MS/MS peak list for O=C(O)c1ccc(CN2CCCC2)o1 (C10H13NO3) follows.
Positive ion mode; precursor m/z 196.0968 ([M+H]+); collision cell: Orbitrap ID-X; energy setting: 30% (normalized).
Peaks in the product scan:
strong (>30%): 125.0228 [C6H5O3+]
medium (5-30%): 70.0647 [C4H8N+] 81.0330 [C5H5O+] 97.0280 [C5H5O2+]
weak (<5%): 79.0174 [C5H3O+] 196.0963 [C10H14NO3+]
